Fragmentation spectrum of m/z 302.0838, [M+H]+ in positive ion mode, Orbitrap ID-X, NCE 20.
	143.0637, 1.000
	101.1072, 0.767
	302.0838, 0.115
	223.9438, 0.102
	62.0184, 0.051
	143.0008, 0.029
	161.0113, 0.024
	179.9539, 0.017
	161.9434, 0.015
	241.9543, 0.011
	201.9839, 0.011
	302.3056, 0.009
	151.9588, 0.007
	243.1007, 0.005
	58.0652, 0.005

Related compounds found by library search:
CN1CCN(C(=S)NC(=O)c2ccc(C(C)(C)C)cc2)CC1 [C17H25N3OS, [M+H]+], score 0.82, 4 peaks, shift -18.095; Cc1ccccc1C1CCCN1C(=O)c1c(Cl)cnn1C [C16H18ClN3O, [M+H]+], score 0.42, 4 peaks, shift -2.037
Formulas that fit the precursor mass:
C11H16ClN5OS (+0.4 ppm), C13H13F2NO5 (+1.1 ppm), C16H15NO3S (-2.5 ppm), C8H17ClFN5O2S (-3.4 ppm); 23 CHNOPSFCl formulas within 5 ppm
What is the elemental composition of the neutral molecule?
C11H16ClN5OS
Putative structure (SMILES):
CN1CCN(C(=S)NC(=O)c2nn(C)cc2Cl)CC1
